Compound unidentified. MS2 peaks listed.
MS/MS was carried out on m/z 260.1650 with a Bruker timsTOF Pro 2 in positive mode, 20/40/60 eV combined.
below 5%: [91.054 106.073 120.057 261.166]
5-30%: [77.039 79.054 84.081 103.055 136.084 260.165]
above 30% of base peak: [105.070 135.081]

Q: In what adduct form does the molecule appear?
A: [M+H-H2O]+
Q: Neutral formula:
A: C16H23NO3
Q: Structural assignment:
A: COc1ccccc1C(C)CC(=O)NC1CC(C)(O)C1
Q: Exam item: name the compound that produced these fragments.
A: 3-(2-methoxyphenyl)-N-[(1r,3s)-3-hydroxy-3-methylcyclobutyl]butanamide
